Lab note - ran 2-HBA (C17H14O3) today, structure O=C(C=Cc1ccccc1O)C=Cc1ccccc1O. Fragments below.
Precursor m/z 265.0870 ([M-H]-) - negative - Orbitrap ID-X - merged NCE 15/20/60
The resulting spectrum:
93.034 : 4 "C6H5O-" | 117.034 : 19 "C8H5O-" | 119.050 : 100 "C8H7O-" | 145.029 : 5 "C9H5O2-" | 159.045 : 6 | 265.086 : 19 "C17H13O3-"
